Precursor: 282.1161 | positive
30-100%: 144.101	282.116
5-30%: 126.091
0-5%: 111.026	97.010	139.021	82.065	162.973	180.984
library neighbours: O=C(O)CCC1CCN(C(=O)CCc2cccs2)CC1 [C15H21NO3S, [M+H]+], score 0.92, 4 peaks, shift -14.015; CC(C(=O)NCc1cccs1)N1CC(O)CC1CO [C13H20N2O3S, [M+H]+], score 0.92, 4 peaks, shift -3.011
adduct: [M+H]+
neutral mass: 281.1086
formula: C14H19NO3S
smiles: O=C(CCc1ccsc1)N1CCC(CC(=O)O)CC1
instrument: Orbitrap ID-X
collision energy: NCE 20%
